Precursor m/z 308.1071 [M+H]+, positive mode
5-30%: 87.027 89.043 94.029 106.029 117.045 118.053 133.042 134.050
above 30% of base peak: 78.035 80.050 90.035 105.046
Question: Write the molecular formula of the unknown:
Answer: C14H17N3O3S
Question: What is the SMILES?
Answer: Cc1nonc1COc1cccc(N=S2(=O)CCCC2)c1
Question: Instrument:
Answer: Bruker timsTOF Pro 2
Question: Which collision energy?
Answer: 40 eV
Question: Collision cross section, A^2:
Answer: 165.0
